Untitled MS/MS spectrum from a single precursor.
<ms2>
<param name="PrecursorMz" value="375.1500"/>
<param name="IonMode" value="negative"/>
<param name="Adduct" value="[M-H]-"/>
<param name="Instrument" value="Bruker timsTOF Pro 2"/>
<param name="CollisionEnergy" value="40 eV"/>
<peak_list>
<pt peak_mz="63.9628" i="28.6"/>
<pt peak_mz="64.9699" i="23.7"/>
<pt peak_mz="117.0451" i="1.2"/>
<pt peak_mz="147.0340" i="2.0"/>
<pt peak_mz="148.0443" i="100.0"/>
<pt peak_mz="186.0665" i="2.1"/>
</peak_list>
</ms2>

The [M-H]- assignment implies a neutral mass of 375.1500 + 1.0073 = 376.1573 Da.
Elemental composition C18H24N4O3S (+1.0 ppm, RDBE 9), picked from 98 formulas within 10 ppm.
Fragment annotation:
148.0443 C5H10NO2S-, loss of C13H13N3O
64.9699 HO2S-, loss of C18H22N4O
63.9628 O2S-, loss of C18H23N4O
For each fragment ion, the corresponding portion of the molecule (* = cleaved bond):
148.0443 *S(=O)(=O)NC1CCCC1
Result: N-cyclopentyl-1-{imidazo[1,2-a]pyridine-2-carbonyl}piperidine-3-sulfonamide | C18H24N4O3S | O=C(c1cn2ccccc2n1)N1CCCC(S(=O)(=O)NC2CCCC2)C1
